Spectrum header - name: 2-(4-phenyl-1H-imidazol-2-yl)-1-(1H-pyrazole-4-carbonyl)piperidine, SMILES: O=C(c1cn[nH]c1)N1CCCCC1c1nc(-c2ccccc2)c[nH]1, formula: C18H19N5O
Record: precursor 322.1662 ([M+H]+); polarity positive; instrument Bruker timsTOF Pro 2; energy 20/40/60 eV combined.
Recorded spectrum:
322.167 (100, C18H20N5O+), 228.150 (20, C14H18N3+), 211.123 (34, C14H15N2+), 159.092 (17, C10H11N2+), 145.076 (42, C9H9N2+), 118.065 (15, C8H8N+), 95.024 (34, C4H3N2O+), 84.081 (28, C5H10N+)
CCS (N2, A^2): 180.6
